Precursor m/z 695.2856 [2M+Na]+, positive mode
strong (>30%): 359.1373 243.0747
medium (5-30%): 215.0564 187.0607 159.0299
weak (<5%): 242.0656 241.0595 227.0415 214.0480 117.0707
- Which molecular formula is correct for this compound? C20H20N2O3
- Write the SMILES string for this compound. COC(=O)c1cccc(C(=O)N(C2CC2)C2CCc3ccccc32)n1
- Chemical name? methyl 6-[cyclopropyl(2,3-dihydro-1H-inden-1-yl)carbamoyl]pyridine-2-carboxylate
- Instrument: Bruker timsTOF Pro 2
- CE: 60 eV
- CCS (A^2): 253.8
